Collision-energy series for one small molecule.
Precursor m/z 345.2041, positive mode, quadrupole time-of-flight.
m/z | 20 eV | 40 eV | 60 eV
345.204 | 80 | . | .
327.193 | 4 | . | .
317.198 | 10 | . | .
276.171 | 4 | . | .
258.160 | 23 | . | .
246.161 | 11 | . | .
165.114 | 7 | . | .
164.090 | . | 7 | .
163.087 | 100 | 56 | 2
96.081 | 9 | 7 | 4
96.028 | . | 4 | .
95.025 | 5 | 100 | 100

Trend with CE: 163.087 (C9H11N2O+) dominant early, 95.025 (C4H3N2O+) dominant late.
- Which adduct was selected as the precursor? [M+H]+
- Write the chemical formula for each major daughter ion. 258.160 C15H20N3O+; 246.161 C14H20N3O+; 163.087 C9H11N2O+; 95.025 C4H3N2O+
- what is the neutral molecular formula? C17H24N6O2
- 2D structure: O=C(c1ccn(C2CCCC2)n1)N1CCCC(O)(Cn2ccnn2)C1
- Name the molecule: 1-(1-cyclopentyl-1H-pyrazole-3-carbonyl)-3-[(1H-1,2,3-triazol-1-yl)methyl]piperidin-3-ol
